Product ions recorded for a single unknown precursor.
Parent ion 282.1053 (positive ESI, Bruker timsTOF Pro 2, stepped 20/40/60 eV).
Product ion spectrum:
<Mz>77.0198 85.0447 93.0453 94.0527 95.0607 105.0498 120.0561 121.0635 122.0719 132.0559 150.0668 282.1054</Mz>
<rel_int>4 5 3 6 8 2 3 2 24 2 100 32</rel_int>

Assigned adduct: [M+H]+. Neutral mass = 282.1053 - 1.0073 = 281.0980 Da.
The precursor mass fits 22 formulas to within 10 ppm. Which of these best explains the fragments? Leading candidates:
C13H13F2N3O2 +1.6 ppm, 100%
C10H14F3N3O3 -2.5 ppm, 97%
C11H18F2NO3P -4.3 ppm, 100%
Parsimony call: C13H13F2N3O2 (+1.6 ppm, RDBE 8) beats C11H18F2NO3P, which covers the fragments equally but needs more heteroatom kinds.
Product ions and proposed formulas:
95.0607 C5H7N2+, loss of C8H7F2NO2
94.0527 C5H6N2+, loss of C8H8F2NO2
85.0447 C5H6F+, loss of C8H8FN3O2
77.0198 C3H3F2+, loss of C10H11N3O2
Answer: 1-[2-(3,3-difluorocyclobutyl)acetyl]-1H,2H,3H,4H-pyrido[3,4-b]pyrazin-3-one; C13H13F2N3O2; C(=O)(CC1CC(F)(F)C1)N1CC(=O)Nc2cnccc21
